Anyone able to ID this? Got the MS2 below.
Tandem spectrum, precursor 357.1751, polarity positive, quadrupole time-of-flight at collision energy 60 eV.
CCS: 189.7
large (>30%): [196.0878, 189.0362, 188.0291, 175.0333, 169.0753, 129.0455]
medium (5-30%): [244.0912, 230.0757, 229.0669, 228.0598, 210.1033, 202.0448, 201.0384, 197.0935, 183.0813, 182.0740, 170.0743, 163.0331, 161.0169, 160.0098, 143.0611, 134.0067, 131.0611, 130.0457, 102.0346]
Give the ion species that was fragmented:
[M+H]+
Deduce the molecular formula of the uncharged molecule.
C19H24N4OS
Present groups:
amide, aniline nitrogen, thioether, benzene ring, pyrrolidine
Canonical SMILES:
CC1CC(NC(=O)CSc2nc3ccccc3nc2N2CCCC2)C1
What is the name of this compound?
N-(3-methylcyclobutyl)-2-{[3-(pyrrolidin-1-yl)quinoxalin-2-yl]sulfanyl}acetamide
